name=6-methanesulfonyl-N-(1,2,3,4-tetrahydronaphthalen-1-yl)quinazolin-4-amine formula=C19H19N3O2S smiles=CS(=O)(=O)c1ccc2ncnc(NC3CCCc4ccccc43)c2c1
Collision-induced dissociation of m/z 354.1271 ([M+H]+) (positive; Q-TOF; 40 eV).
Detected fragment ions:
Moderate [5 to 30%] | 91.055 [C7H7+]; 226.046
Major [over 30%] | 224.050; 131.086 [C10H11+]; 145.064
